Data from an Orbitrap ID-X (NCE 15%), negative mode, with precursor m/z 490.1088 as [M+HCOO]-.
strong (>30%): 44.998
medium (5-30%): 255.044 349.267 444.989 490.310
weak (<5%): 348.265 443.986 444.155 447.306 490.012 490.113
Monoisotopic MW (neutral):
445.1108
What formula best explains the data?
C21H20FN3O5S
Deduce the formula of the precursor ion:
C22H21FN3O7S-
Assigned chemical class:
Organoheterocyclic compounds > Pyridines and derivatives > Pyridinecarboxylic acids and derivatives
SMILES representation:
Cc1onc(-c2ccc(F)cc2)c1COc1ccc(C(=O)N2CCS(=O)(=O)CC2)cn1
Putative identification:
Basmisanil
